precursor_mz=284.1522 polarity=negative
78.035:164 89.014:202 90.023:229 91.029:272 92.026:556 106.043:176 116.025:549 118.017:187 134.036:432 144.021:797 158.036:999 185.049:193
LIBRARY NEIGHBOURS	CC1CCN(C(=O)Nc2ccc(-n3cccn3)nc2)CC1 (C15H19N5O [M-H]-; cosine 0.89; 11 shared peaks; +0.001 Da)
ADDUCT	[M-H]-
FORMULA	C15H19N5O
FRAGMENTS	134.036 C6H4N3O-, 116.025 C6H2N3-, 91.029 C5H3N2-, 90.023 C5H2N2-, 89.014 C5HN2-
GROUPS	urea, pyridine, piperidine, pyrazole
SMILES	CC1CCCN(C(=O)Nc2ccc(-n3cccn3)nc2)C1
INSTRUMENT	Bruker timsTOF Pro 2
COLLISION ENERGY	60 eV
CCS	185.0
